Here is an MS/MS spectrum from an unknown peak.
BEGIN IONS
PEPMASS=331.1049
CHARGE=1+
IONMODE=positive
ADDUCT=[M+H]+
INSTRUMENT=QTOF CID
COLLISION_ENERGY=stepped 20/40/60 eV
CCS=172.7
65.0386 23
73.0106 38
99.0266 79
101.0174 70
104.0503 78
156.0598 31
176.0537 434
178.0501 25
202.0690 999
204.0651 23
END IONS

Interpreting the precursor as [M+H]+ gives M = 331.1049 - 1.0073, i.e. 330.0976 Da.
There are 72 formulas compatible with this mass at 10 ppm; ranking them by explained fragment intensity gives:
C13H19FN4OS2 -2.4 ppm, 100%
C13H16F2N4O2S +4.3 ppm, 100%
C10H17F3N4O3S +0.8 ppm, 99%
C16H18N4S2 +1.0 ppm, 97%
Candidate C16H18N4S2 preferred (+1.0 ppm, RDBE 10); candidates such as C13H19FN4OS2 achieve the same coverage only with more heteroatom kinds.
Key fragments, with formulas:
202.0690 C12H12NS+, loss of C4H7N3S
176.0537 C10H10NS+, loss of C6H9N3S
156.0598 C6H10N3S+, loss of C10H9NS
101.0174 C3H5N2S+, loss of C13H14N2S
Here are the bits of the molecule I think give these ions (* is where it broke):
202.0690 *C(C)c1sc(-c2ccccc2)nc1C
176.0537 *c1sc(-c2ccccc2)nc1C
156.0598 *C(C)NCc1nnc(C)s1
101.0174 *c1nnc(C)s1
The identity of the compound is Cc1nnc(CNC(C)c2sc(-c3ccccc3)nc2C)s1, formula C16H18N4S2.
